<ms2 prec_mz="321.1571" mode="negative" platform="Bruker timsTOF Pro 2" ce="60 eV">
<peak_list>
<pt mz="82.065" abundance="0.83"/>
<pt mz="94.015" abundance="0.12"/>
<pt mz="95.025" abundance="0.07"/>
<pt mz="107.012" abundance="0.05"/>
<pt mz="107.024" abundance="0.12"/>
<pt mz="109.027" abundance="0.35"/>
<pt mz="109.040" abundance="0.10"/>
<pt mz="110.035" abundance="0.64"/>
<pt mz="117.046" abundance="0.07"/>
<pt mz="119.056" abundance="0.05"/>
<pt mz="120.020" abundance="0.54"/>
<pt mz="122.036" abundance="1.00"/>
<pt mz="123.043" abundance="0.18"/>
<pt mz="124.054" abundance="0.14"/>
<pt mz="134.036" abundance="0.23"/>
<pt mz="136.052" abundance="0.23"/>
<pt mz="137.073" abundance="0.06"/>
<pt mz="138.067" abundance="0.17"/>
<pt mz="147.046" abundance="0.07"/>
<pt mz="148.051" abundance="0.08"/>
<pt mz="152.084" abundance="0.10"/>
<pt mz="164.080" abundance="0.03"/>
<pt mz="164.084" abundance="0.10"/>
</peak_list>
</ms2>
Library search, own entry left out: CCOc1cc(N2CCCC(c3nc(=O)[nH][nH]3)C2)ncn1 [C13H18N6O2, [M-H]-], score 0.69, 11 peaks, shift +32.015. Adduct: [M-H]-. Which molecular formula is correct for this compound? C15H22N4O4. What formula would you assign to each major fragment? 136.052 C6H6N3O-; 122.036 C5H4N3O-; 120.020 C5H2N3O-; 110.035 C4H4N3O-; 82.065 C5H8N-. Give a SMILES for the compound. CCOc1cc(N2CCN(C3(C(=O)O)CCOC3)CC2)ncn1.
